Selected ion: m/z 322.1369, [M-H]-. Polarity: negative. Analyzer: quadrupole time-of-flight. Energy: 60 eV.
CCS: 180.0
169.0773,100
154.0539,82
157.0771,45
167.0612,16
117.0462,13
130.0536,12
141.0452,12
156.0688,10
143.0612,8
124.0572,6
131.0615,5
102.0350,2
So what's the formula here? C19H18FN3O
Rings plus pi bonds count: 12
Annotated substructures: amide, benzene ring, imidazole, aryl fluoride
Compound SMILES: Cc1c(F)cccc1NC(=O)Cn1c(C2CC2)nc2ccccc21
